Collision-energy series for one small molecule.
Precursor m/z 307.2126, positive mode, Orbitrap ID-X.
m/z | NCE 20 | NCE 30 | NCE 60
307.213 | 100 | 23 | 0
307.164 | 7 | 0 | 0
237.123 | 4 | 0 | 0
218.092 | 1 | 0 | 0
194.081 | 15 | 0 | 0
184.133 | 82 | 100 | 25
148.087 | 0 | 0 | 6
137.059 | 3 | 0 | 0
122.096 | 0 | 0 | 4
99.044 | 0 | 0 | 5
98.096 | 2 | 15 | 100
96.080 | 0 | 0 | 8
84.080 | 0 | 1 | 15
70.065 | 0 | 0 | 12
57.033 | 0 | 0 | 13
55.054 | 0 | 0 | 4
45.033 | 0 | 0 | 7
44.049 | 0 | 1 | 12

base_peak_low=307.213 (C16H27N4O2+); base_peak_high=98.096 (C6H12N+)
Question: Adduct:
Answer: [M+H]+
Question: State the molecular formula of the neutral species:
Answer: C16H26N4O2
Question: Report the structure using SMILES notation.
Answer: Cc1cnc(N(C)C2CCCN(CC3COCCO3)C2)nc1
